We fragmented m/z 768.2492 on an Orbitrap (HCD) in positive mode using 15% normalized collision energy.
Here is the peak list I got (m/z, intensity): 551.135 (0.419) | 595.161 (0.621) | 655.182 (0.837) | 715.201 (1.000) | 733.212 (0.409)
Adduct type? [M+NH4]+. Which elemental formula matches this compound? C38H38O16. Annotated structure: CC(=O)OC(C)C1C(C)(O)CC(=O)C23OC12C(=O)c1ccc(-c2ccc4c(c2O)C(O)C25OC2(C4=O)C(C(C)OC(C)=O)C(C)(O)CC5=O)c(O)c1C3O. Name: Julichrome Q3-3.
